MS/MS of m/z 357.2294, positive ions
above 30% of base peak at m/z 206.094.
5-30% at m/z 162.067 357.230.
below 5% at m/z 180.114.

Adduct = [M+H]+
Formula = C20H28N4O2
Groups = urea, pyridine, morpholine
Smiles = O=C(Nc1ccc(N2CCOCC2)nc1)NC12CC3CC(CC(C3)C1)C2
Instrument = Bruker timsTOF Pro 2
Collision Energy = 40 eV
Ccs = 200.4
